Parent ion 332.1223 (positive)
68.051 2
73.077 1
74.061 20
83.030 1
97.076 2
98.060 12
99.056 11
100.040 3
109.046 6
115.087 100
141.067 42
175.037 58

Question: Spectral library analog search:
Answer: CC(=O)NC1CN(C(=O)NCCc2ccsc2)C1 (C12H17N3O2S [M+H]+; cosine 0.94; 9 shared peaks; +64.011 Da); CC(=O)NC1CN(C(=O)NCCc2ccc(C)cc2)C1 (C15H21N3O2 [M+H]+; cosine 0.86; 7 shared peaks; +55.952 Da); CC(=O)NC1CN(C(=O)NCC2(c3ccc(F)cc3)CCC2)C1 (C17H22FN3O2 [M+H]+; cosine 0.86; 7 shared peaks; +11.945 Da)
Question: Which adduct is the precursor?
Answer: [M+H]+
Question: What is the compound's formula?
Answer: C14H16F3N3O3
Question: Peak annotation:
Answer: 175.037 C8H6F3O+, 115.087 C5H11N2O+, 99.056 C4H7N2O+, 98.060 C5H8NO+, 74.061 C3H8NO+
Question: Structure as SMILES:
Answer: CC(=O)NC1CN(C(=O)NCc2cccc(OC(F)(F)F)c2)C1
Question: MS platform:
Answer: Bruker timsTOF Pro 2
Question: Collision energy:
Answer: 40 eV
Question: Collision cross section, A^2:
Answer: 171.7
